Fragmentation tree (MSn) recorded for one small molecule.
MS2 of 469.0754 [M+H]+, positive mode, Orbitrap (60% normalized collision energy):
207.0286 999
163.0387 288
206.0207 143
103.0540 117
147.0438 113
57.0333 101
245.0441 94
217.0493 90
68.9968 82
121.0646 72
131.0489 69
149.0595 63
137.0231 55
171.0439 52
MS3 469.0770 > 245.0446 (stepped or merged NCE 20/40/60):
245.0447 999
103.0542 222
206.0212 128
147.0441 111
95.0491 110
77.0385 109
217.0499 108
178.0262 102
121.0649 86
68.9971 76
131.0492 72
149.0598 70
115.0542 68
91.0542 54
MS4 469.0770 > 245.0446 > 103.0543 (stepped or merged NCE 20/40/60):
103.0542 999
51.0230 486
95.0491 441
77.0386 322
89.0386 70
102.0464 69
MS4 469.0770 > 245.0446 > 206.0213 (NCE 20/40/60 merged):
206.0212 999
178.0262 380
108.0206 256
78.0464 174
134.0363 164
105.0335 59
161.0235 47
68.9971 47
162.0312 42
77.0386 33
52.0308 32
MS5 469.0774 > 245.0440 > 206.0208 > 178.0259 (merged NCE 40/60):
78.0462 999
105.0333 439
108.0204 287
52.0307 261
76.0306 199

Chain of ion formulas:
C23H17O11+ -(C10H8O6)-> C13H9O5+ -(C5H2O5)-> C8H7+
C23H17O11+ -(C10H8O6)-> C13H9O5+ -(C3H3)-> C10H6O5+ -(CO)-> C9H6O4+
Formula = C23H16O11
Class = Benzopyrans / 1-benzopyrans
Smiles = O=C(O)c1cc(=O)c2c(OCC(O)COc3cccc4oc(C(=O)O)cc(=O)c34)cccc2o1
Name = cromolyn
